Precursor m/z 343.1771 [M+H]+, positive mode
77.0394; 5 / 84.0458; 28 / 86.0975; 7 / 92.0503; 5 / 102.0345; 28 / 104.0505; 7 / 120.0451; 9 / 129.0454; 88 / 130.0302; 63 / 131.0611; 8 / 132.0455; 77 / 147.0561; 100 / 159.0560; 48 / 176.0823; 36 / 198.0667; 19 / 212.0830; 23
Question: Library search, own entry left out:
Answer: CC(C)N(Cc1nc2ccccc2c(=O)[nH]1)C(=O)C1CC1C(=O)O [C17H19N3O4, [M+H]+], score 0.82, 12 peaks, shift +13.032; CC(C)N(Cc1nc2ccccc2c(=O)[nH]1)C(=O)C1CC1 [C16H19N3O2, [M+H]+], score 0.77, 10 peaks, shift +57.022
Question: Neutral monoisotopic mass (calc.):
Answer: 342.1692
Question: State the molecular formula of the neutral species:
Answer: C18H22N4O3
Question: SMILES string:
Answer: CC(C)CN1CC(C(=O)NCc2nc3ccccc3c(=O)[nH]2)CC1=O
Question: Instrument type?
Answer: Bruker timsTOF Pro 2
Question: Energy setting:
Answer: 60 eV
Question: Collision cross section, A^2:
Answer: 178.1
